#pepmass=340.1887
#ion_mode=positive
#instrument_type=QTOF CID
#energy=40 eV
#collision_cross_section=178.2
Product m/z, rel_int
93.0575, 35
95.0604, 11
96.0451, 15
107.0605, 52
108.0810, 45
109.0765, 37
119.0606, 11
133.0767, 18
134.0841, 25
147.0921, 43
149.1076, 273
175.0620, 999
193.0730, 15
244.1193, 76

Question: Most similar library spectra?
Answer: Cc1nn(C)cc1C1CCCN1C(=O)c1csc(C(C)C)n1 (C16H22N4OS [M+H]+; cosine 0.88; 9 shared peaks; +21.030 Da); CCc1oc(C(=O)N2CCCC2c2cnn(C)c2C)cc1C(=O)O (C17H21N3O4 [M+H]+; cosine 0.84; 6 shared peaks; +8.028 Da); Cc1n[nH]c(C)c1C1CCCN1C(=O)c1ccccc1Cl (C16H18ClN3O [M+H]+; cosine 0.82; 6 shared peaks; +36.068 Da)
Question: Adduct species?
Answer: [M+H]+
Question: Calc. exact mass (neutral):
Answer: 339.1808
Question: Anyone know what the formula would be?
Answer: C17H21N7O
Question: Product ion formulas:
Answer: 244.1193 C12H14N5O+; 175.0620 C8H7N4O+; 149.1076 C9H13N2+
Question: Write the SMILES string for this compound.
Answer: Cc1cc(C)n2nc(C(=O)N3CCCC3c3cn(C)nc3C)nc2n1
